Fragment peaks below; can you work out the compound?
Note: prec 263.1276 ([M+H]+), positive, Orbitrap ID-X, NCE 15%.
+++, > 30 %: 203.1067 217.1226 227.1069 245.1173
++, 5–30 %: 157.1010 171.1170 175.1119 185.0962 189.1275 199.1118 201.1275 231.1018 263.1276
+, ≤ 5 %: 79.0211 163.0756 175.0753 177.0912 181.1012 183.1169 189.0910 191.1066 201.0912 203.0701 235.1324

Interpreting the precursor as [M+H]+ gives M = 263.1276 - 1.0073, i.e. 262.1203 Da.
We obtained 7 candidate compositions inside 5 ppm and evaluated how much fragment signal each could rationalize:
C13H20F2OS +0.1 ppm, 32%
C15H18O4 -0.7 ppm, 89%
C10H19ClN4O2 +2.6 ppm, 22%
C9H19N4O3P +3.2 ppm, 26%
C8H18N6O2S -3.3 ppm, 30%
Assigning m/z 217.1226 as C14H17O2+ works for C15H18O4; the same peak has no subformula in C13H20F2OS.
Result: C15H18O4 explains the most MS/MS signal at -0.7 ppm, RDBE 7.
Diagnostic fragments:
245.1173 C15H17O3+, loss of water (H2O)
227.1069 C15H15O2+, loss of two waters (H4O2)
217.1226 C14H17O2+, loss of formic acid (or H2O + CO) (CH2O2)
203.1067 C13H15O2+, loss of C2H4O2
199.1118 C14H15O+, loss of CH4O3
175.1119 C12H15O+, loss of C3H4O3
157.1010 C12H13+, loss of C3H6O4
Identification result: Psilostachyin B (C15H18O4) with SMILES C12=C(C)CCC3C(=C)C(=O)OC3C1(C)OC(=O)CC2.
Natural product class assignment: Terpenoids / Sesquiterpenoids
Has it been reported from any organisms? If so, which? Ambrosia tenuifolia, Ambrosia psilostachya, among others
